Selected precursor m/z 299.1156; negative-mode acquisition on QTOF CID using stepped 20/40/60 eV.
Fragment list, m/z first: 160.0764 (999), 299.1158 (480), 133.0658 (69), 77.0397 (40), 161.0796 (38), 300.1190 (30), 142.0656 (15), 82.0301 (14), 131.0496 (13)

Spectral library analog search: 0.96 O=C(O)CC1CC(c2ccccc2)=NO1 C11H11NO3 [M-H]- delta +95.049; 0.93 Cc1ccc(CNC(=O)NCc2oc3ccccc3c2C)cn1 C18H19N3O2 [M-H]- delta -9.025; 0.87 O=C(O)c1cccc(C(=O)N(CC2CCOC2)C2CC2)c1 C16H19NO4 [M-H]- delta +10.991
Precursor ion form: [M-H]-
Monoisotopic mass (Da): 300.1222
Formula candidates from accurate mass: C15H16N4O3 (+2.1 ppm), C12H23ClF2N2S (-3.3 ppm), C14H21ClN2O3 (-4.0 ppm), C12H20ClF3N2O (+4.2 ppm), C10H16F4N4O2 (+6.5 ppm); 36 CHNOPSFCl formulas within 10 ppm
Which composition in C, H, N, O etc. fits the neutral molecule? C15H16N4O3
Assign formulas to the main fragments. 160.0764 C10H10NO-; 77.0397 C6H5-
Groups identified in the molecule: carboxylic acid, amide, benzene ring
Structure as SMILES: Cn1cc(CN(C(=O)c2ccc(C(=O)O)cc2)C2CC2)nn1
